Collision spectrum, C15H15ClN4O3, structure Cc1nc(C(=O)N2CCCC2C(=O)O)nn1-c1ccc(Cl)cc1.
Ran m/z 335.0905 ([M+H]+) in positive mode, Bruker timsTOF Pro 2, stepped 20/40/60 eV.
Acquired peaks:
335.0916 [47], 289.0860 [52], 220.0283 [100], 151.0065 [35], 139.0401 [19], 111.0005 [9], 99.0005 [16]
Collision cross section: 177.2
